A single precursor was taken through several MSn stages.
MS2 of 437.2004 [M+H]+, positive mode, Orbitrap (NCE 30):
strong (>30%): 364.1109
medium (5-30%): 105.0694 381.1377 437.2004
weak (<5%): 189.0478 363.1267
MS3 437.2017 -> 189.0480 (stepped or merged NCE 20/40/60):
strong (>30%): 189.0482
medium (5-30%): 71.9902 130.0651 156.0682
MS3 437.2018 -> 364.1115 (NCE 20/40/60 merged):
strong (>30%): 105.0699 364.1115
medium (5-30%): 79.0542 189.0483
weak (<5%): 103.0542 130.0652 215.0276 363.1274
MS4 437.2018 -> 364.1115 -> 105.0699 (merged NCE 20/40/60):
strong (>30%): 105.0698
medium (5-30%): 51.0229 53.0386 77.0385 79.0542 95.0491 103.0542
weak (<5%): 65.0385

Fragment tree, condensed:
C24H29N4O2S+ -(C14H20N2O2)-> C10H9N2S+
C24H29N4O2S+ -(C4H11N)-> C20H18N3O2S+ -(C12H9N3O2S)-> C8H9+
1. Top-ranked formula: C24H28N4O2S
2. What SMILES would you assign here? c1cc(C(=O)NCc2ccc(C)cc2)ccc1-n1ccnc1SCC(=O)NC(C)(C)C
